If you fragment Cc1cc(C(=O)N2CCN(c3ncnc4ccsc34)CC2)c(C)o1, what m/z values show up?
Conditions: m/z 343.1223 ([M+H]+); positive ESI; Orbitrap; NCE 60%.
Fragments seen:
43.0177 (6), 53.0383 (8, C4H5+), 70.0648 (5, C4H8N+), 81.0331 (17, C5H5O+), 121.0643 (7), 123.0435 (100, C7H7O2+), 178.0428 (5, C8H8N3S+), 192.1014 (12, C11H14NO2+)
